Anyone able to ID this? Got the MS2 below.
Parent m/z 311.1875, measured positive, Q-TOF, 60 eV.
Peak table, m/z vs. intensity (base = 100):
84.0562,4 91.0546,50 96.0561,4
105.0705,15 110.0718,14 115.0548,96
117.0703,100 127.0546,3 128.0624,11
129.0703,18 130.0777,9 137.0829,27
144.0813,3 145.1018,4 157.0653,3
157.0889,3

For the [M+H]+ case the neutral comes to 311.1875 - 1.0073 = 310.1802 Da.
Mass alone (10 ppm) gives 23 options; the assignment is C18H22N4O, error +2.8 ppm, RDBE 10.
Main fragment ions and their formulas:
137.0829 C6H9N4+, loss of C12H14O
129.0703 C10H9+, loss of C8H14N4O
117.0703 C9H9+, loss of C9H14N4O
115.0548 C9H7+, loss of C9H16N4O
91.0546 C7H7+, loss of C11H16N4O
Structural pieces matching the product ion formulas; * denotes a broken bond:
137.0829 *N1CCn2c(C)nnc2C1
129.0703 *c1cccc(C2(*)CCC2)c1
91.0546 *c1cccc(C)c1
Hit: 3-methyl-7-[1-(3-methylphenyl)cyclobutanecarbonyl]-5H,6H,7H,8H-[1,2,4]triazolo[4,3-a]pyrazine, C18H22N4O, Cc1cccc(C2(C(=O)N3CCn4c(C)nnc4C3)CCC2)c1
